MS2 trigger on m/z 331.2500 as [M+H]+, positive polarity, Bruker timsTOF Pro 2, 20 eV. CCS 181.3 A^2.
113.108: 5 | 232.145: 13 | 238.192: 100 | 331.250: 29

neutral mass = 330.2420
formula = C19H30N4O
smiles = O=C(NC1CCCCC1)NC1CCN(CCc2ccncc2)CC1
name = 3-cyclohexyl-1-{1-[2-(pyridin-4-yl)ethyl]piperidin-4-yl}urea
